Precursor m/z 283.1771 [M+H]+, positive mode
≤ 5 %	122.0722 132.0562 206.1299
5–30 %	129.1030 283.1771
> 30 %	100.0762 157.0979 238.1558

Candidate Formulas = C13H22N4O3 (+2.2 ppm), C11H24F2N4S (+3.0 ppm), C11H19FN8 (-6.5 ppm), C13H25ClF2N2 (+8.5 ppm); 11 CHNOPSFCl formulas within 10 ppm
Formula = C13H22N4O3
Fragments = 238.1558 C12H20N3O2+, 206.1299 C11H16N3O+, 157.0979 C7H13N2O2+, 129.1030 C6H13N2O+, 100.0762 C5H10NO+
Neutral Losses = CH3NO (formamide (or NH3 + CO)) to 238.1558
Rdbe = 5
Smiles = COC1CC(C(N)=O)N(Cc2noc(C(C)(C)C)n2)C1
Instrument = Bruker timsTOF Pro 2
Collision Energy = 20 eV
